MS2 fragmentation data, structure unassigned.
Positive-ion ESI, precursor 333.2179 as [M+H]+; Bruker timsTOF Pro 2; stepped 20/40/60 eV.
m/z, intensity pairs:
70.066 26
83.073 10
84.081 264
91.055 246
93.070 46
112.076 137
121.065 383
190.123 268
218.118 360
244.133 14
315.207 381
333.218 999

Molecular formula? C19H28N2O3
Report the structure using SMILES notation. C1CCCC1(O)CNCc1ccccc1OCC(=O)N1CCCC1
